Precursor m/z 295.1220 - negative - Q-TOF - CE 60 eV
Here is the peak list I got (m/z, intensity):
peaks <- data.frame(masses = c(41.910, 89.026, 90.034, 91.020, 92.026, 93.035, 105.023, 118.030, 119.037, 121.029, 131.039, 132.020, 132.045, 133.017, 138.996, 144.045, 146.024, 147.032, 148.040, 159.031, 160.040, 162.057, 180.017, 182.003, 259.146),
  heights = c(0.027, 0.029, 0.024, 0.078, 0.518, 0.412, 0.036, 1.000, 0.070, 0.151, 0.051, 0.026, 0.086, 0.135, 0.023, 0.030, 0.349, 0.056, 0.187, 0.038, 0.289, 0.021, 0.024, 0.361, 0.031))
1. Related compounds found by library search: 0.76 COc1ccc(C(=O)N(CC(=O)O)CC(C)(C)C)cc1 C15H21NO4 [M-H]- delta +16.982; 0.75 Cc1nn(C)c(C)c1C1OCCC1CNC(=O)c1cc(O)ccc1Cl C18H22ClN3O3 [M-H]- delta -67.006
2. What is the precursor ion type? [M-H]-
3. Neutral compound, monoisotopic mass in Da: 296.1292
4. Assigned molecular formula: C15H21ClN2O2
5. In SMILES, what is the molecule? O=C(NCCN1CCCCCC1)c1cc(O)ccc1Cl
